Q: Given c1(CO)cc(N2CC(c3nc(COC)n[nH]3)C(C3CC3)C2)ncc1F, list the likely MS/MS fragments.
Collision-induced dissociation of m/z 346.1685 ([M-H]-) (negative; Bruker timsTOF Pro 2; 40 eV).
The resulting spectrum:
>30%: m/z 316.159
5-30%: m/z 160.087, 162.103, 192.115, 230.110, 282.116, 285.140, 286.147, 346.168
<5%: m/z 106.066, 111.036, 138.066, 146.073, 161.096, 177.084, 284.132
